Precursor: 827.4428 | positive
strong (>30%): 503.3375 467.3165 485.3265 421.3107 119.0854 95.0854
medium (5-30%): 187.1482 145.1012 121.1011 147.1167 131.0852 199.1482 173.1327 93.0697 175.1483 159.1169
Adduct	[M+H]+
Neutral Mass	826.4351
Formula	C42H66O16
Precursor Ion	C42H67O16+
Smiles	C12(C)CCC3C(C)(CCC(O)C3(C)C(=O)O)C1CC=C1C3C(C(=O)OC4OC(COC5OC(CO)C(O)C(O)C5O)C(O)C(O)C4O)(CCC(C)C3(C)O)CCC12C
Instrument	Orbitrap ID-X, MSn scans merged into one pseudo-MS2
Collision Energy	NCE 15/20/40/60 merged
